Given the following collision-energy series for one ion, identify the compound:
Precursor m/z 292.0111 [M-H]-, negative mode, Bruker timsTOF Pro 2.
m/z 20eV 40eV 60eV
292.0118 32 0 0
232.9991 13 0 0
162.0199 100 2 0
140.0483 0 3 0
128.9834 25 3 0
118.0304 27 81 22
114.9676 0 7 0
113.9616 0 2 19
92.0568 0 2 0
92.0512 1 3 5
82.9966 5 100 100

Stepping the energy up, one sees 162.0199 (C8H4NO3-) lose its lead to 82.9966 (C4H3S-).
Question: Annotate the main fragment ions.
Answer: 232.9991 C11H7NOS2-; 162.0199 C8H4NO3-; 128.9834 C5H5S2-; 118.0304 C7H4NO-; 113.9616 C4H2S2-; 82.9966 C4H3S-
Question: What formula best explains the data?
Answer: C13H11NO3S2
Question: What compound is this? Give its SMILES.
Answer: CSc1ccsc1C(=O)Nc1ccc(C(=O)O)cc1
